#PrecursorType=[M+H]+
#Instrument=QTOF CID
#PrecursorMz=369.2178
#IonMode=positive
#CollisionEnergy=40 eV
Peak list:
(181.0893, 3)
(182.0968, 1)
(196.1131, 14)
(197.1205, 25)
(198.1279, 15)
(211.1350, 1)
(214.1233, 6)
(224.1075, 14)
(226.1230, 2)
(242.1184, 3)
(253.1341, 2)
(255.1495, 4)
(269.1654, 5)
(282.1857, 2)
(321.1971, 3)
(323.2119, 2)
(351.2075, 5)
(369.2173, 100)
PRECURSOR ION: C22H29N2O3+
FORMULA: C22H28N2O3
RDBE: 10
NAME: 2-cyclopropyl-N-[(4-hydroxyoxan-4-yl)methyl]-N,6,8-trimethylquinoline-4-carboxamide
SMILES: Cc1cc(C)c2nc(C3CC3)cc(C(=O)N(C)CC3(O)CCOCC3)c2c1
